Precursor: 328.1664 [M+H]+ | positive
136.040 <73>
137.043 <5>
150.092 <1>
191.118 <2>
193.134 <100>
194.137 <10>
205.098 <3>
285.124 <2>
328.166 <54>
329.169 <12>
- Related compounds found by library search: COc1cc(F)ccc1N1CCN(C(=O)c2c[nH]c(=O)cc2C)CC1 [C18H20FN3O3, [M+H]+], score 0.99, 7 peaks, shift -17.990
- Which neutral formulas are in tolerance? C13H24F3N3OS (-0.3 ppm), C18H21N3O3 (+2.5 ppm), C13H22ClN7O (+5.2 ppm), C13H27FNO5P (-6.0 ppm), C13H27F2N3S2 (-7.1 ppm); 36 CHNOPSFCl formulas within 10 ppm
- Elemental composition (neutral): C18H21N3O3
- What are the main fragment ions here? 193.134 C11H17N2O+; 136.040 C7H6NO2+
- What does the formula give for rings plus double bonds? 10
- Structure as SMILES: COc1ccccc1N1CCN(C(=O)c2c[nH]c(=O)cc2C)CC1
- Instrument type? Bruker timsTOF Pro 2
- Which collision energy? 20 eV
- Collision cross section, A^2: 183.2
